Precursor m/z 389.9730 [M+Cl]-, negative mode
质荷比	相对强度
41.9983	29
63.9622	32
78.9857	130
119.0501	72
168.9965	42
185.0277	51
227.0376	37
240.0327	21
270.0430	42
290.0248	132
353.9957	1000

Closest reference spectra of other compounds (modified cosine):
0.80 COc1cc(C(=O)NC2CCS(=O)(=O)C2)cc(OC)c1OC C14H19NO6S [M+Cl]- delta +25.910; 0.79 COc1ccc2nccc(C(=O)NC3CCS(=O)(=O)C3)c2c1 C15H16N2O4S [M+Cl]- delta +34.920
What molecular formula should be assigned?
C12H15Cl2NO5S
What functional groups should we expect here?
amide, sulfone, alcohol, benzene ring
Any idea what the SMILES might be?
OC(c1ccc(S(C)(=O)=O)cc1)C(CO)NC(=O)C(Cl)Cl
Name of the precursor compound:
thiamphenicol
Instrument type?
Orbitrap ID-X
Energy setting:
merged NCE 15/20/60
